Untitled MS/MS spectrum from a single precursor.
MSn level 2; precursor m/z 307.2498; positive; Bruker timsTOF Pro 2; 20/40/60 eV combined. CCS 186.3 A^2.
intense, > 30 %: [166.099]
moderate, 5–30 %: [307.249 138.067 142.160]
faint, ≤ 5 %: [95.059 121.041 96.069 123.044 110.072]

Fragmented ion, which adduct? [M+H]+. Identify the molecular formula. C17H30N4O. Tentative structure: CCC1CCC(N(C)C(=O)Nc2c(C)nn(CC)c2C)CC1.
